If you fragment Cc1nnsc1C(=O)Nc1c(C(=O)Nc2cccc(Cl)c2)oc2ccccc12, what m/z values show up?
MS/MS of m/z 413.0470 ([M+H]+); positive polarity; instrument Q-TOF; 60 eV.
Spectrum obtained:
mz	199.063	186.019	171.067	170.060	132.045	130.030	126.011	115.055	111.000	104.050	102.034	101.017
intensity	5	100	7	11	6	56	6	4	6	4	18	5
CCS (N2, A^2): 202.3
